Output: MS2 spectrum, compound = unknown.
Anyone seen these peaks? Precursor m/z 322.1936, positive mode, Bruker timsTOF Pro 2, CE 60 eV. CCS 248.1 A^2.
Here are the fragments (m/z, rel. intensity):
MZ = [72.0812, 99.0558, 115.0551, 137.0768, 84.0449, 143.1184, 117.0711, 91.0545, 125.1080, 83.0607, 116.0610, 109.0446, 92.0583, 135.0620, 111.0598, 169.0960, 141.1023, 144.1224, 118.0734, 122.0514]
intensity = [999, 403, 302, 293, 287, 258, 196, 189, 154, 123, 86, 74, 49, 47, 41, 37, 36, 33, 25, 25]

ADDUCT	[M+H]+
NEUTRAL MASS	321.1853
PRECURSOR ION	C17H25FN3O2+
FRAGMENTS	137.0768 C9H10F+; 99.0558 C4H7N2O+; 72.0812 C4H10N+
DIAGNOSTIC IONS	109.0446 = fluorobenzyl, 91.0545 = benzyl/tropylium
FORMULA	C17H24FN3O2
RDBE	7
GROUPS	lactam, urea, benzene ring, aryl fluoride
SMILES	Cc1cc(F)ccc1CCNC(=O)NC1CCN(C(C)C)C1=O
NAME	1-[2-(4-fluoro-2-methylphenyl)ethyl]-3-[2-oxo-1-(propan-2-yl)pyrrolidin-3-yl]urea
